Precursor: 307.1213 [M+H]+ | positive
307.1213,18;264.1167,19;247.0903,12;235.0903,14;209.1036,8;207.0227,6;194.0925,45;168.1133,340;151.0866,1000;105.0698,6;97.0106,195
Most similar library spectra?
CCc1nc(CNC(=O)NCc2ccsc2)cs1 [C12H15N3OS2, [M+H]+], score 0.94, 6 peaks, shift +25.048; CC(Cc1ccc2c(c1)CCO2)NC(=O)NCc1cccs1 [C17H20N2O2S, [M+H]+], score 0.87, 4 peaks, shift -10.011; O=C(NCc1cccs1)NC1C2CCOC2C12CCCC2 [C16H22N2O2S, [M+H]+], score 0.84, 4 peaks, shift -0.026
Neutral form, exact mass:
306.1150
Elemental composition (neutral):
C14H18N4O2S
What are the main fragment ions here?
168.1133 C8H14N3O+, 151.0866 C8H11N2O+, 97.0106 C5H5S+
Canonical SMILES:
Cn1nc(CNC(=O)NCc2cccs2)c2c1CCOC2
Instrument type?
Orbitrap ID-X
Collision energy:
NCE 20%
